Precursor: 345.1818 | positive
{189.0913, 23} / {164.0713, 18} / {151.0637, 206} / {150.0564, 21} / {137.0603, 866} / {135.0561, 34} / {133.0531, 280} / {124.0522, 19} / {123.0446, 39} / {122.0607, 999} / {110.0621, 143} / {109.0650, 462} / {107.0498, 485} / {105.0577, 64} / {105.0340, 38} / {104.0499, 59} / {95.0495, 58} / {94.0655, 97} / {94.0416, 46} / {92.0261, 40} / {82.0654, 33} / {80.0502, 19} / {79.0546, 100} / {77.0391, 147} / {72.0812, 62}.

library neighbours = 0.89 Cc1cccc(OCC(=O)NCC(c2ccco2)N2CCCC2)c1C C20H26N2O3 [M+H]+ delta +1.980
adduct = [M+H]+
neutral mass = 344.1736
candidate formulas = C10H26FN6O4P (+2.3 ppm), C19H24N2O4 (+2.7 ppm), C14H24F4N2O3 (+6.4 ppm); 53 CHNOPSFCl formulas within 10 ppm
formula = C19H24N2O4
precursor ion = C19H25N2O4+
fragments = 137.0603 C8H9O2+; 122.0607 C7H8NO+; 107.0498 C7H7O+
smiles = c1coc(C(CNC(=O)COc2ccc(OC)cc2)N2CCCC2)c1
instrument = Bruker timsTOF Pro 2
collision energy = 40 eV
ccs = 186.8
